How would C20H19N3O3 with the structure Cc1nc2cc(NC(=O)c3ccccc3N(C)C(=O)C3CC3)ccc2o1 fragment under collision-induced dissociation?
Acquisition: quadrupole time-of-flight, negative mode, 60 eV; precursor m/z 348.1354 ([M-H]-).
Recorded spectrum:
strong (>30%): 106.066 [C7H8N-] 147.056 [C8H7N2O-]
medium (5-30%): 85.029 132.031 [C7H4N2O-] 157.052 [C10H7NO-] 173.035 [C9H5N2O2-] 215.082 [C12H11N2O2-]
weak (<5%): 131.024 [C7H3N2O-]
